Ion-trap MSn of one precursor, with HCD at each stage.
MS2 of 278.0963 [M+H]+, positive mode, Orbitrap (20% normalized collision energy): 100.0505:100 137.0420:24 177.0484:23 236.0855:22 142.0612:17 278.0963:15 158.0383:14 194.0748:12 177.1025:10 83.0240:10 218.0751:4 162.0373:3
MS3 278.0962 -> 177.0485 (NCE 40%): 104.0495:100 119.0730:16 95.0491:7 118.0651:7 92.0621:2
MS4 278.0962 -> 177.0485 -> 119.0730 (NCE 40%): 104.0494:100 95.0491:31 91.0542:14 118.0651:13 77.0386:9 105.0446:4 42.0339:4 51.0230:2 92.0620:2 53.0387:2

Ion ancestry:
C13H16N3O2S+ -(C4H7NO2)-> C9H9N2S+ -(CNS)-> C8H9N+
Q: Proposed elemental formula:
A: C13H15N3O2S
Q: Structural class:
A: Benzene and substituted derivatives
Q: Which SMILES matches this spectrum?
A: CC(=O)NC1=NN(C(C)=O)C(C)(c2ccccc2)S1
